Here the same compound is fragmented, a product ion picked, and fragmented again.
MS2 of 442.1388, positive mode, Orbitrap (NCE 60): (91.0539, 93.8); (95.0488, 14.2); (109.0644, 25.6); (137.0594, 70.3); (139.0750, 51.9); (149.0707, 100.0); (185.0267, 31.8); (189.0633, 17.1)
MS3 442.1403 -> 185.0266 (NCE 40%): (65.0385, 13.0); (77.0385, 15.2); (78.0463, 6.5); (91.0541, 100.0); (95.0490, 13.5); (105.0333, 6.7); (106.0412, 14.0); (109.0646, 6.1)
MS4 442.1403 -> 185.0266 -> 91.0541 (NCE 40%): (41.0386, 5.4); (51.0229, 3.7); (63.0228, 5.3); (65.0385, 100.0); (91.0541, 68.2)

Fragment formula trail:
C20H23F3N3O3S+ -(C12H14F3N3)-> C8H9O3S+ -(CH2O3S)-> C7H7+
Give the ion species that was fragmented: [M+H]+
What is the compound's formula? C20H22F3N3O3S
SMILES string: COc1ccc(S(=O)(=O)N2CC3CN(c4ccc(C(F)(F)F)cn4)CC3C2)cc1C
